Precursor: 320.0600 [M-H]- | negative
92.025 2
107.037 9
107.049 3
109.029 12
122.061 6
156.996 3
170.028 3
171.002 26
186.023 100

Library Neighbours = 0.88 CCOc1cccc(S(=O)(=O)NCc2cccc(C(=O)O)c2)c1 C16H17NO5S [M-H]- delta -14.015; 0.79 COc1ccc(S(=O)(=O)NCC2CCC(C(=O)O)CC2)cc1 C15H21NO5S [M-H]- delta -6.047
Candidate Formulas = C15H15NO5S (+0.6 ppm), C12H13F2NO7 (+4.0 ppm), C10H15F4NO4S (+4.6 ppm), C11H8F5N5O (+7.4 ppm), C9H15ClF3N3O4 (-9.5 ppm); 70 CHNOPSFCl formulas within 10 ppm
Formula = C15H15NO5S
Smiles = COc1cccc(S(=O)(=O)NCc2ccc(C(=O)O)cc2)c1
Instrument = Bruker timsTOF Pro 2
Collision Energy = 40 eV
Ccs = 188.2
